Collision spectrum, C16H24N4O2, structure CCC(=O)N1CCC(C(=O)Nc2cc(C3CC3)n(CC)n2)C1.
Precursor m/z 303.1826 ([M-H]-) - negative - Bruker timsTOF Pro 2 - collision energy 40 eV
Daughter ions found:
72.046	50
84.045	39
96.045	27
112.077	125
122.072	999
140.071	43
148.051	127
150.103	483
202.099	63
204.114	38
219.126	319
247.158	944
303.184	43
Collision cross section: 184.5
